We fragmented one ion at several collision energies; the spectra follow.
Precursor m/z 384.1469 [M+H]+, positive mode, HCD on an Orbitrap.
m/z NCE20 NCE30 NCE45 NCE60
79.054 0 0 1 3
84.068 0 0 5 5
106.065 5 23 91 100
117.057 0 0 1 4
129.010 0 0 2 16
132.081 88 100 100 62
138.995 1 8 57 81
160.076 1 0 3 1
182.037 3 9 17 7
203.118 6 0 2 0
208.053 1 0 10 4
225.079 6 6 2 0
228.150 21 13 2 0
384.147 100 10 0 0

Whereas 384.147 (C21H23ClN3O2+) is the most intense fragment under gentle conditions, 106.065 (C7H8N+) prevails under harsh ones.
FRAGMENTS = 228.150 C14H18N3+; 182.037 C9H9ClNO+; 138.995 C7H4ClO+; 132.081 C9H10N+; 106.065 C7H8N+
FORMULA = C21H22ClN3O2
NAME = 3-[4-(3-chlorobenzoyl)piperazin-1-yl]-2,3,4,5-tetrahydro-1H-1-benzazepin-2-one
SMILES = O=C1Nc2ccccc2CCC1N1CCN(C(=O)c2cccc(Cl)c2)CC1
